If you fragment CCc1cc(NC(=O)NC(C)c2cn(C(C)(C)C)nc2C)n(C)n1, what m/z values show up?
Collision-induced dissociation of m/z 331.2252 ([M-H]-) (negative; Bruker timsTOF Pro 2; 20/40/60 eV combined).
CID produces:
94.0409 (2) <C4H4N3->
109.0646 (38)
122.0726 (4) <C6H8N3->
124.0881 (100) <C6H10N3->
331.2264 (26) <C17H27N6O->
Collision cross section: 195.8
